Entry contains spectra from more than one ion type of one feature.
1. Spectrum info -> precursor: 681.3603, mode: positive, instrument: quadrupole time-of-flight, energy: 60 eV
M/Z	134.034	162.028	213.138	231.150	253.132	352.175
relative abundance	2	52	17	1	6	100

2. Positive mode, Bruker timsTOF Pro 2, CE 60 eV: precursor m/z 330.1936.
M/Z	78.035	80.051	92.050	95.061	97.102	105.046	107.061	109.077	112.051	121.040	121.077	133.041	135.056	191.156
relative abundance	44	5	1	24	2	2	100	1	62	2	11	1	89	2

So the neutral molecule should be 329.1855 from 681.3603 as [2M+Na]+; 329.1863 from 330.1936 as [M+H]+.
Q: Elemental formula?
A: C17H23N5O2
Q: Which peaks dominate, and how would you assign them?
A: from the [M+H]+ precursor, 135.056 C7H7N2O+, 112.051 C4H6N3O+, 107.061 C6H7N2+, 95.061 C5H7N2+, 78.035 C5H4N+
Q: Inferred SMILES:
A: Cn1cnn(CC(=O)N(CC2CCCCC2)c2ccccn2)c1=O
